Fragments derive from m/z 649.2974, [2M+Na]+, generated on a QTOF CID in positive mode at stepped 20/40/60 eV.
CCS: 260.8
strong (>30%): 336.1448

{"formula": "C16H19N5O2"}
